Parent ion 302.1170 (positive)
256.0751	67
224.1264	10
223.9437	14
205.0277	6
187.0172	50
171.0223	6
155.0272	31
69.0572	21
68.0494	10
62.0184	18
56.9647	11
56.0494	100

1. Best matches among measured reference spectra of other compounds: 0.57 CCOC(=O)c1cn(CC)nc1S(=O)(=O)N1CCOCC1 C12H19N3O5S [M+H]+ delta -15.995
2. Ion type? [M+H]+
3. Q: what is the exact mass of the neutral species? 301.1096
4. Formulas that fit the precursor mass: C12H19N3O4S (+0.3 ppm), C10H21F2N3OS2 (+1.0 ppm), C11H17FN5O2P (-2.2 ppm), C9H20FN3O5S (-3.5 ppm), C13H15N7S (-4.1 ppm); 20 CHNOPSFCl formulas within 5 ppm
5. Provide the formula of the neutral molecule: C12H19N3O4S
6. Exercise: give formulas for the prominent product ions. 256.0751 C10H14N3O3S+; 205.0277 C6H9N2O4S+; 187.0172 C6H7N2O3S+; 171.0223 C6H7N2O2S+; 69.0572 C4H7N+; 68.0494 C4H6N+; 56.0494 C3H6N+
7. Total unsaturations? 5
8. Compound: ethyl 1,5-dimethyl-3-(pyrrolidin-1-ylsulfonyl)-1H-pyrazole-4-carboxylate
9. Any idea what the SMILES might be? n1(C)nc(S(=O)(=O)N2CCCC2)c(C(=O)OCC)c1C
10. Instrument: Orbitrap ID-X, MSn scans merged into one pseudo-MS2
11. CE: stepped or merged NCE 15/20/40/60
